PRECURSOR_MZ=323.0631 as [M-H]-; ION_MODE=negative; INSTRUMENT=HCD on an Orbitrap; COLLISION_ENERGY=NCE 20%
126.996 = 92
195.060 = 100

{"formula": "C15H17ClN2O2S", "fragments": "195.060 C9H11N2OS-; 126.996 C6H4ClO-", "groups": "thioether; benzene ring; pyrimidine; aryl chloride", "smiles": "CCCc1cc(=O)nc(SCCOc2ccc(Cl)cc2)[nH]1"}
